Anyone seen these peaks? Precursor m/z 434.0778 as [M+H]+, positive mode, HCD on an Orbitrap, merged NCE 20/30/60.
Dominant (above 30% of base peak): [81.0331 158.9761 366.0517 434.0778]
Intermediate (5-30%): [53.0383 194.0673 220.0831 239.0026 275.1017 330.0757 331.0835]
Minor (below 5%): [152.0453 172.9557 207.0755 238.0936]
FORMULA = C19H17Cl2N5O3
SMILES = n1(C)c(=O)n(C)c(=O)c2c1nc(NCc1ccco1)n2Cc1ccc(Cl)cc1Cl
